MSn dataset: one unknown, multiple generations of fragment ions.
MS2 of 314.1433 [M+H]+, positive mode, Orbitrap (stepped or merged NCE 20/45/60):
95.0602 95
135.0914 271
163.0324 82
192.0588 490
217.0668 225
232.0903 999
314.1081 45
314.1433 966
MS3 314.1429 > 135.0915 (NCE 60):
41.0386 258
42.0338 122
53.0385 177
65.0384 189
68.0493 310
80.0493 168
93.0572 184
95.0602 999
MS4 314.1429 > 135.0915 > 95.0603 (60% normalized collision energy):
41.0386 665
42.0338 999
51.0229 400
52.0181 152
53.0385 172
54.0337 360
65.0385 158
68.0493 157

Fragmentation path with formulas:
C16H20N5S+ -(C8H9N3S)-> C8H11N2+ -(C3H4)-> C5H7N2+
- Assigned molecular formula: C16H19N5S
- Please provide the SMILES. CCc1cc2c(N3CC(Cn4cc(C)cn4)C3)ncnc2s1
